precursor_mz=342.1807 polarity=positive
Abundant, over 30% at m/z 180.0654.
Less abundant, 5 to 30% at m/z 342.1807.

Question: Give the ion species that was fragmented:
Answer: [M+H]+
Question: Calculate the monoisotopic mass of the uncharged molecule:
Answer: 341.1739
Question: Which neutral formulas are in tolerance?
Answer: C16H27ClF3NO (+0.3 ppm), C9H21F2N9O3 (-0.3 ppm), C19H23N3O3 (-1.5 ppm), C14H32ClN3S2 (+2.4 ppm); 21 CHNOPSFCl formulas within 5 ppm
Question: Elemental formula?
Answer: C19H23N3O3
Question: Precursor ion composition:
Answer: C19H24N3O3+
Question: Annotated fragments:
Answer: 180.0654 C9H10NO3+
Question: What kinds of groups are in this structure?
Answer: amide; methoxy; aniline nitrogen; benzene ring; pyridine; piperazine
Question: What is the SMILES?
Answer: O(C)c1cn(CC(=O)N2CCN(c3ccccc3)CC2)c(C)cc1=O
Question: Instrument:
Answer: Orbitrap ID-X
Question: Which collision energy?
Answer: 15% (normalized)
